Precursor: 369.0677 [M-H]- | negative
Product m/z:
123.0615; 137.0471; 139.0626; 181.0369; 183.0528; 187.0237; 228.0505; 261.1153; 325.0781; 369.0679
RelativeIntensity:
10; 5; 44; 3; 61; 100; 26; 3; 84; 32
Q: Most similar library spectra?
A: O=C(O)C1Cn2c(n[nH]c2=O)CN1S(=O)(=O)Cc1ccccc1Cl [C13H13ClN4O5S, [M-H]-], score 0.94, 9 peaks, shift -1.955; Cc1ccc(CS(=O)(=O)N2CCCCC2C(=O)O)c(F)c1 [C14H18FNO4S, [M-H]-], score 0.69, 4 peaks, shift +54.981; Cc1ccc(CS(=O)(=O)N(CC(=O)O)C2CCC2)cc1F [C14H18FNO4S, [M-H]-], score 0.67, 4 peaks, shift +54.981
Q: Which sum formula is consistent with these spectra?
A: C14H15FN4O5S
Q: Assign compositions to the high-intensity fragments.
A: 325.0781 C13H14FN4O3S-, 228.0505 C10H11FNO2S-, 187.0237 C8H8FO2S-, 183.0528 C6H7N4O3-, 139.0626 C5H7N4O-, 137.0471 C5H5N4O-, 123.0615 C8H8F-
Q: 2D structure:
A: Cc1ccc(CS(=O)(=O)N2Cc3n[nH]c(=O)n3CC2C(=O)O)cc1F
Q: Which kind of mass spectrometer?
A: Bruker timsTOF Pro 2
Q: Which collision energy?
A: 20 eV
Q: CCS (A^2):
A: 180.0
